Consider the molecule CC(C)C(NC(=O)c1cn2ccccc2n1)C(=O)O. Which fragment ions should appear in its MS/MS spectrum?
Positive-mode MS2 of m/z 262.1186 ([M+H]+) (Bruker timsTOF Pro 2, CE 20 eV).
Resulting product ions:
short [0-5%]: 198.103. medium [5-30%]: 163.051,262.119. tall [30-100%]: 145.041,216.114.
CCS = 163.3
